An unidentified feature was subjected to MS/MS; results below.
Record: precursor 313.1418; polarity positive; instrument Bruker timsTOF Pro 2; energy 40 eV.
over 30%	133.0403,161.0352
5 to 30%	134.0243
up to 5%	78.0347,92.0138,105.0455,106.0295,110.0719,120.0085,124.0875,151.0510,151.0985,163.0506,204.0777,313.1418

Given [M+H]+, one obtains M = 313.1418 - 1.0073 = 312.1345 Da.
For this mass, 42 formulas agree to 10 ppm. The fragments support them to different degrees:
C12H17FN6O3 -0.3 ppm, 100%
C13H21N4O3P -1.9 ppm, 100%
C15H16N6O2 +3.4 ppm, 100%
C10H17ClN10 +6.1 ppm, 100%
Peak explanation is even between C15H16N6O2 and C10H17ClN10. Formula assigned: C15H16N6O2 (+3.4 ppm, RDBE 11).
Fragment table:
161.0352 C8H5N2O2+, loss of C7H12N4
133.0403 C7H5N2O+, loss of C8H12N4O
105.0455 C6H5N2+, loss of C9H12N4O2
Substructure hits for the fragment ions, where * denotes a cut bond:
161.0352 *C(=O)c1cnc2onc(C)c2c1
133.0403 *c1cnc2onc(C)c2c1
The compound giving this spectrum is 3-ethyl-7-{3-methyl-[1,2]oxazolo[5,4-b]pyridine-5-carbonyl}-5H,6H,7H,8H-[1,2,4]triazolo[4,3-a]pyrazine, C15H16N6O2, SMILES CCc1nnc2n1CCN(C(=O)c1cnc3onc(C)c3c1)C2.
